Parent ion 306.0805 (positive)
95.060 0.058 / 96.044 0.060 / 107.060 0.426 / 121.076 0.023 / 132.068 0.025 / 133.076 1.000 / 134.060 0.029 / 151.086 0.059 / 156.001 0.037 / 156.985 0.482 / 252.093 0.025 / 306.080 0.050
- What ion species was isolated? [M+H]+
- Neutral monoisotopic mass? 305.0731
- Possible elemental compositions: C15H13ClFN3O (+0.3 ppm), C10H10F3N5O3 (-1.1 ppm), C9H14F3NO7 (+3.2 ppm), C13H12FN5OS (-4.7 ppm), C7H11F4N5O4 (-4.9 ppm); 26 CHNOPSFCl formulas within 5 ppm
- Deduce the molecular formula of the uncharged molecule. C15H13ClFN3O
- Assign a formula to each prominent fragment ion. 156.985 C7H3ClFO+; 133.076 C8H9N2+; 107.060 C6H7N2+
- How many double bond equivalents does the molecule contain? 10
- Compound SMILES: O=C(NC1CN(c2ccccn2)C1)c1ccc(F)cc1Cl
- Instrument: Orbitrap ID-X
- Energy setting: 45% (normalized)
